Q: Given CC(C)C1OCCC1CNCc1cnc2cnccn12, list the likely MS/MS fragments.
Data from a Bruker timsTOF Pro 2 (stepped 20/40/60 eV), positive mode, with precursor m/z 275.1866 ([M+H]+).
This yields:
major, > 30 %: 120.0559 [C6H6N3+], 132.0561 [C7H6N3+], 275.1863 [C15H23N4O+]. moderate, 5–30 %: 93.0453. minor, ≤ 5 %: 156.1376 [C9H18NO+].
